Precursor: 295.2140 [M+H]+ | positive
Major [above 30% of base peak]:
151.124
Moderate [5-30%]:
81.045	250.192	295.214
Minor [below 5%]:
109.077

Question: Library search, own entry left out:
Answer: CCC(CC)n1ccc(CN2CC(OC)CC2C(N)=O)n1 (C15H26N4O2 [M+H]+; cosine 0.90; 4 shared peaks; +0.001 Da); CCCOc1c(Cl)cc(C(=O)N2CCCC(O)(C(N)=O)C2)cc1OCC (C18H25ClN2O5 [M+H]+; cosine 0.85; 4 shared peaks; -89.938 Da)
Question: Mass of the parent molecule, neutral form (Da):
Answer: 294.2056
Question: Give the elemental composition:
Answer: C15H26N4O2
Question: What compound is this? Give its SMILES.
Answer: C1(C)OCCN(Cc2ccn(C(CC)CC)n2)C1C(N)=O
Question: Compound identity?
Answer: (2R,3S)-2-methyl-4-{[1-(pentan-3-yl)-1H-pyrazol-3-yl]methyl}morpholine-3-carboxamide
Question: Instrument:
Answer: Bruker timsTOF Pro 2
Question: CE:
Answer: 20 eV
Question: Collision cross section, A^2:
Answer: 169.3
